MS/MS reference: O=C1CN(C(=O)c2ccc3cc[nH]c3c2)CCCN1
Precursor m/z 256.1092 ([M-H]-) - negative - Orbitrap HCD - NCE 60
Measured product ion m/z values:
#1 185.0712  70
#2 183.0557  60
#3 173.0713  59
#4 171.0557  112
#5 169.0400  93
#6 144.0448  108
#7 131.0370  51
#8 118.0295  43
#9 116.0500  315
#10 115.0422  321
#11 91.0421  41
#12 41.9981  1000
